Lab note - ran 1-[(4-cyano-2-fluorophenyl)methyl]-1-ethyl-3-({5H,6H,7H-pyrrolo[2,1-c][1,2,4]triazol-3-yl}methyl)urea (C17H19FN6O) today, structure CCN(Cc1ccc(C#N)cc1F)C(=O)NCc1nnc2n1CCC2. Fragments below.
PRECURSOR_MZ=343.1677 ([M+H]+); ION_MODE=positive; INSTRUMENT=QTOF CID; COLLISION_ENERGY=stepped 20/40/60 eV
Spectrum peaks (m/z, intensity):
Major: 122.072,165.078
Moderate: 134.041,343.167
Minor: 107.030
